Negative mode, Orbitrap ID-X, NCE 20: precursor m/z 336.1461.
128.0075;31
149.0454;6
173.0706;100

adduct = [M-H]-
formula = C18H19N5O2
rdbe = 12
smiles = Cc1ccc(C(=O)N2CC(Oc3cc(C)nc4ncnn34)C2)c(C)c1
